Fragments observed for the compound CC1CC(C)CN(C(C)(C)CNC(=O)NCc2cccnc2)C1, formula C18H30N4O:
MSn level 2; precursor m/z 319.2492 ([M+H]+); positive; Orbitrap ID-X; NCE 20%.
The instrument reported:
Mz <- c(206.1290, 319.2494, 72.0808, 135.0554, 114.1278, 185.2014, 70.0651)
y <- c(100, 99, 21, 13, 13, 12, 2)
